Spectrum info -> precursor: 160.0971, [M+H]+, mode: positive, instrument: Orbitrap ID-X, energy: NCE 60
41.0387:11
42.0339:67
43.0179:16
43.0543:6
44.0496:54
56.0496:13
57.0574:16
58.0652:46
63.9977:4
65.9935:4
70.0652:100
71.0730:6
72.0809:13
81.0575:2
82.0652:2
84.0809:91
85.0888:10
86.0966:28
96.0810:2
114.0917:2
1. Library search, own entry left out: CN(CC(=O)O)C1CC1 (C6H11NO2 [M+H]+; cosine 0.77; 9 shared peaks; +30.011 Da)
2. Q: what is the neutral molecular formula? C7H13NO3
3. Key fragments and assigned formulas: 84.0809 C5H10N+; 70.0652 C4H8N+; 42.0339 C2H4N+
4. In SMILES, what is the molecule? CC1CN(C)CC(C(=O)O)O1
